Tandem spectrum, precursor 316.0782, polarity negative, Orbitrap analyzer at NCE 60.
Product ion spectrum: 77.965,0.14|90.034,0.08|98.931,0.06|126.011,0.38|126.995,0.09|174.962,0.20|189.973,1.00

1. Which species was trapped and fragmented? [M-H]-
2. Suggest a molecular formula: C14H20ClNO3S
3. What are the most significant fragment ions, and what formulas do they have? 77.965 NO2S-
4. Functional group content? alcohol; sulfonamide; benzene ring; aryl chloride
5. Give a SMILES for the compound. O=S(=O)(NCC(O)C1CCCCC1)c1ccccc1Cl
